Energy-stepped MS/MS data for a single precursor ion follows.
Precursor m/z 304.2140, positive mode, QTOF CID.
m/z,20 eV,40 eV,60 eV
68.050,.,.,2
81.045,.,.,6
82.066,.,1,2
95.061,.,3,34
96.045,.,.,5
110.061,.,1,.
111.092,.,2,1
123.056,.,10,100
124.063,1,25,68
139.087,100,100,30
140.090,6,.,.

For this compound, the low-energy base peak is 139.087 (C7H11N2O+) and the high-energy base peak is 123.056 (C6H7N2O+).
adduct: [M+H]+
fragments: 139.087 C7H11N2O+; 123.056 C6H7N2O+; 95.061 C5H7N2+
formula: C16H25N5O
smiles: Cc1cnn(C2CCCN(Cc3c(C)nn(C)c3OC)C2)c1
